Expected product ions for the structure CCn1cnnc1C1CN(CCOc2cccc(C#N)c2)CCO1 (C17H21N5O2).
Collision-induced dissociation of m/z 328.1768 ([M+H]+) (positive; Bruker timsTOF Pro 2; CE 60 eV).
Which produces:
over 30%:
70.0404 [C2H4N3+] 85.0522 91.0548 [C7H7+] 96.0565 [C4H6N3+] 102.0344 [C7H4N+] 116.0500 [C8H6N+] 117.0572 [C8H7N+] 118.0654 [C8H8N+] 128.0498 [C9H6N+] 146.0608 [C9H8NO+]
5 to 30%:
70.0294 [C3H4NO+] 84.0807 [C5H10N+] 98.0352 [C3H4N3O+] 98.0721 [C4H8N3+] 101.0395 [C8H5+] 103.0543 [C8H7+] 112.0765 [C6H10NO+] 119.0496 [C8H7O+] 124.0874 [C6H10N3+] 126.0668 [C5H8N3O+]
CCS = 178.2
